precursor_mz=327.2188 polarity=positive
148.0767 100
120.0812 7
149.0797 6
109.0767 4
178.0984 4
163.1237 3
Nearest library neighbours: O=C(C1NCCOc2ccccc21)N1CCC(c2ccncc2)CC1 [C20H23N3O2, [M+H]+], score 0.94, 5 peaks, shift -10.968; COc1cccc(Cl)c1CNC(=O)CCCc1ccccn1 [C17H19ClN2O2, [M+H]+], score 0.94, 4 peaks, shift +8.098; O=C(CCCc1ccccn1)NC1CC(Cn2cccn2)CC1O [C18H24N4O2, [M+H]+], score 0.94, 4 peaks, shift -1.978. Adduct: [M+H]+. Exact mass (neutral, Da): 326.2107. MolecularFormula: C19H26N4O. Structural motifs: amide; aniline nitrogen; benzene ring; piperidine; pyrazole. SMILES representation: CCn1cc(C2CCN(C(=O)c3ccc(N(C)C)cc3)CC2)cn1. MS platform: Bruker timsTOF Pro 2. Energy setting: 40 eV. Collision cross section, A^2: 188.5.
